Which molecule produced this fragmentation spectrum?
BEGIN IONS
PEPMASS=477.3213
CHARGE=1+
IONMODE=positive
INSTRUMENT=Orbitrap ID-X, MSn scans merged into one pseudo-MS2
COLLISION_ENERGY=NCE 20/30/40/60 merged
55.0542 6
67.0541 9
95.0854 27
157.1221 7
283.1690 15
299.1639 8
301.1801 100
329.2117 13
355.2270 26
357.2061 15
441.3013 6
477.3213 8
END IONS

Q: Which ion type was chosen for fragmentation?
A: [M+H-H2O]+
Q: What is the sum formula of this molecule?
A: C28H46O7
Q: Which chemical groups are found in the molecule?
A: ketone; alcohol; steroid-type tetracycle
Q: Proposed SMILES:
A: CC(C)C(C)(O)CC(O)C(C)(O)C1CCC2(O)C3=CC(=O)C4CC(O)C(O)CC4(C)C3CCC12C
Q: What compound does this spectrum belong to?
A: Panuosterone
